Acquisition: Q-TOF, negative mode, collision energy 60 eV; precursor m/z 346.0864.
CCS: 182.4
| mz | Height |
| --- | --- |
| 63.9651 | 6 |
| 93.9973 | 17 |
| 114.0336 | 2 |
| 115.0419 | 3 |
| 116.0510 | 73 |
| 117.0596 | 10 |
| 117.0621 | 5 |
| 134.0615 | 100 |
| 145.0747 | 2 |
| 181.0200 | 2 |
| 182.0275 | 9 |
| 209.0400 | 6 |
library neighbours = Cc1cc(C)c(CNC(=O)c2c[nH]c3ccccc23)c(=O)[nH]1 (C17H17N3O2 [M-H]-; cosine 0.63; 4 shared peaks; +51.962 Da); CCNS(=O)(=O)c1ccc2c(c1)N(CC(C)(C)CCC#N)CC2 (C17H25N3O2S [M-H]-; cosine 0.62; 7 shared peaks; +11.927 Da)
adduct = [M-H]-
candidate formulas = C16H17N3O4S (-0.9 ppm), C11H15ClFN7O3 (+8.0 ppm), C11H23FNO6PS (-8.9 ppm); 89 CHNOPSFCl formulas within 10 ppm
formula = C16H17N3O4S
fragments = 134.0615 C8H8NO-; 116.0510 C8H6N-; 93.9973 CH4NO2S-
smiles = CNS(=O)(=O)c1ccc2c(c1)N(Cc1ccccc1[N+](=O)[O-])CC2
